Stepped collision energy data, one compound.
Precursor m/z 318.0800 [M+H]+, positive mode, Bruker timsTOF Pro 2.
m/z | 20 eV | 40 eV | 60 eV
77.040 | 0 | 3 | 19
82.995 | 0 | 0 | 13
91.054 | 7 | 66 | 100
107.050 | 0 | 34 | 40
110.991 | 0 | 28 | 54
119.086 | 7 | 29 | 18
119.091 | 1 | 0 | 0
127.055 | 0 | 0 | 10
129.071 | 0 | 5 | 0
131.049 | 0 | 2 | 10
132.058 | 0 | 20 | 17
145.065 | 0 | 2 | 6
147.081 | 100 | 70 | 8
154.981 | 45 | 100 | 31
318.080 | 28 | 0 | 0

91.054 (C7H7+) becomes the base peak at high energy, while 147.081 (C10H11O+) holds that role at low energy.
- What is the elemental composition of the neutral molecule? C16H15NO4S
- Assigned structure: O=C(O)c1ccc(C(=O)NCC2CCOc3ccccc32)s1
